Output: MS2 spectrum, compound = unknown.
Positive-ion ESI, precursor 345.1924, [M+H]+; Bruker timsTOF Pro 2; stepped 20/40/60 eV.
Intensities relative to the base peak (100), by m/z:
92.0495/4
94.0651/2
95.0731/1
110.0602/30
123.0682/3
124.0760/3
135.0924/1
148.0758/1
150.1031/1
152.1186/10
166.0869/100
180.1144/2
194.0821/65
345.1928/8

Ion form [M+H]+; neutral M computed as 345.1924 - 1.0073 = 344.1851.
Only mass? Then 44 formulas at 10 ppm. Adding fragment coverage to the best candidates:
C18H24N4O3 +0.8 ppm, 100%
C11H24N10OS -1.2 ppm, 100%
C15H25FN4O4 -2.5 ppm, 100%
C14H20N10O +8.6 ppm, 100%
No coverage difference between C18H24N4O3 and C14H20N10O was observed; formula = C18H24N4O3 (+0.8 ppm, RDBE 9).
Which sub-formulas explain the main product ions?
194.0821 C10H12NO3+, loss of C8H13N3
166.0869 C9H12NO2+, loss of C9H13N3O
152.1186 C8H14N3+, loss of C10H11NO3
110.0602 C6H8NO+, loss of C12H17N3O2
92.0495 C6H6N+, loss of C12H19N3O3
Which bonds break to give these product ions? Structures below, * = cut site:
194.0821 *C(=O)C(C)(O)Cn1ccc(C)cc1=O
166.0869 *C(C)(O)Cn1ccc(C)cc1=O
152.1186 *N1CCC(c2c[nH]cn2)CC1
110.0602 *n1ccc(C)cc1=O
The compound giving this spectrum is 1-{2-hydroxy-3-[4-(1H-imidazol-4-yl)piperidin-1-yl]-2-methyl-3-oxopropyl}-4-methyl-1,2-dihydropyridin-2-one, C18H24N4O3, SMILES Cc1ccn(CC(C)(O)C(=O)N2CCC(c3c[nH]cn3)CC2)c(=O)c1.
